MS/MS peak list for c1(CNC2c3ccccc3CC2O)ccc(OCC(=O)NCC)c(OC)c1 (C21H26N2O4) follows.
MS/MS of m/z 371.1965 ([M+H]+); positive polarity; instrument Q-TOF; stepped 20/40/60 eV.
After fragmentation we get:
strong (>30%): 86.0602 222.1131
medium (5-30%): 137.0601
Ion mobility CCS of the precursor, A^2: 187.8
